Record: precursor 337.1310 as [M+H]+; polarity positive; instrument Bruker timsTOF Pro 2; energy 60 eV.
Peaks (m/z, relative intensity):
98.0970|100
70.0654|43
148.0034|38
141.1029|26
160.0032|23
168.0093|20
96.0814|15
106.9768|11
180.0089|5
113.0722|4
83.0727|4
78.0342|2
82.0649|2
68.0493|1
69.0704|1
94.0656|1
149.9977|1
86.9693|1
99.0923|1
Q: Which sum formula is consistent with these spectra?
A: C13H19F3N4OS
Q: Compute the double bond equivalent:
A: 5
Q: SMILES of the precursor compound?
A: C(F)(F)(F)c1csc(CCNC(=O)NC2CCN(C)CC2)n1
